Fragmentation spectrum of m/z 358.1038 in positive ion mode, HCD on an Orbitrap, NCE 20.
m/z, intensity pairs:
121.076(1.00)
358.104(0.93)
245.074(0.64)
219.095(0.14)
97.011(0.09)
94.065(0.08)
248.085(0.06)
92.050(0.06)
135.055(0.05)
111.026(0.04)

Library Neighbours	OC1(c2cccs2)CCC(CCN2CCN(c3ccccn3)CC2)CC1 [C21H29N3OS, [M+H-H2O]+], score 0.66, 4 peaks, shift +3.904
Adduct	[M+H]+
Neutral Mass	357.0970
Formula	C18H19N3OS2
Fragments	245.074 C13H13N2OS+, 219.095 C12H15N2S+, 121.076 C7H9N2+, 97.011 C5H5S+, 94.065 C6H8N+
Smiles	O=C(NCc1cccs1)N(CCc1cccs1)Cc1cccnc1
